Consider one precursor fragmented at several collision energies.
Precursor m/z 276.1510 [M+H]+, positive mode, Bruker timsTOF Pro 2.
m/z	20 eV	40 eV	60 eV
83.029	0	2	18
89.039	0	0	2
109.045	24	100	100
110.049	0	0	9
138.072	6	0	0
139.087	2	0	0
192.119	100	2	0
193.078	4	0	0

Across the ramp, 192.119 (C12H15FN+) is the base peak at the low end and 109.045 (C7H6F+) at the high end.
fragments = 192.119 C12H15FN+, 109.045 C7H6F+
formula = C15H18FN3O
name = (cyclopropylmethyl)[(4-fluorophenyl)methyl][(5-methyl-1,3,4-oxadiazol-2-yl)methyl]amine
smiles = Cc1nnc(CN(Cc2ccc(F)cc2)CC2CC2)o1
